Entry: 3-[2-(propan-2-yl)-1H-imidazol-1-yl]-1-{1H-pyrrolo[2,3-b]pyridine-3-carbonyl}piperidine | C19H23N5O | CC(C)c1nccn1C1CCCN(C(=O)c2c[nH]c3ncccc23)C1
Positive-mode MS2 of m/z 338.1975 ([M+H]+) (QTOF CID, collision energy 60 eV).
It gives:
**m (5–30 %)** 90.034, 111.092, 117.046
**s (> 30 %)** 84.081, 145.040
CCS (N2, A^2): 184.9
